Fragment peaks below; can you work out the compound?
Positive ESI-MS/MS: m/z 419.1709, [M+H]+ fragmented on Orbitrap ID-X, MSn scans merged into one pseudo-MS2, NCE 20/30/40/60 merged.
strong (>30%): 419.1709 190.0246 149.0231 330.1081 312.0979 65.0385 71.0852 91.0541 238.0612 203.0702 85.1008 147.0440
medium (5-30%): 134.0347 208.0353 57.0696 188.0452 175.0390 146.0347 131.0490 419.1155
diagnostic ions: 91.0541 = benzyl/tropylium
formula: C23H22N4O4
groups: carboxylic acid, amide, benzene ring, pyrazole
smiles: CCOc1ccccc1C1C=C(C(=O)O)Nc2c(C(=O)Nc3cccc(C)c3)cnn21
